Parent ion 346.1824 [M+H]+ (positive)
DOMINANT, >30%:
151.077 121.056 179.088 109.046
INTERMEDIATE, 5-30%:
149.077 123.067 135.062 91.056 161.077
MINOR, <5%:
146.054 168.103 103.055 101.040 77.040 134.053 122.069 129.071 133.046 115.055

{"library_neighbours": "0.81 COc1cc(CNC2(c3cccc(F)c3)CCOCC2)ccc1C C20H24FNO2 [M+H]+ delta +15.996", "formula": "C20H24FNO3", "diagnostic_ions": "109.046 = fluorobenzyl", "smiles": "COc1ccc(OC)c(CNC2(c3ccc(F)cc3)CCOCC2)c1", "name": "N-[(2,5-dimethoxyphenyl)methyl]-4-(4-fluorophenyl)oxan-4-amine", "instrument": "Bruker timsTOF Pro 2", "collision_energy": "20/40/60 eV combined", "ccs": "180.4"}
